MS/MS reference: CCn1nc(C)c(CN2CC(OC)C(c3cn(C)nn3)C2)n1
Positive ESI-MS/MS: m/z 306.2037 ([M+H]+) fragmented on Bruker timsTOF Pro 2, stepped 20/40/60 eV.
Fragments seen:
BIG PEAKS [above 30% of base peak]: [96.0562 [C4H6N3+]; 124.0875 [C6H10N3+]; 306.2046 [C14H24N7O+]]
MID-SIZE PEAKS [5-30%]: [122.0844 [C7H10N2+]; 126.0920; 181.1091 [C8H13N4O+]]
Ion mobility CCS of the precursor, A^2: 174.3
